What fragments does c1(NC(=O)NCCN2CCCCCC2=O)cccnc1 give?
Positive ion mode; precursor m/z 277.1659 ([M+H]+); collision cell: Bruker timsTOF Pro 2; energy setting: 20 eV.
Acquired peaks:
95.0607 (14)
110.0600 (3)
121.0399 (60)
140.1071 (100)
157.1338 (53)
173.1276 (3)
183.1133 (28)
277.1655 (5)
Ion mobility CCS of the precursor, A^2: 167.2
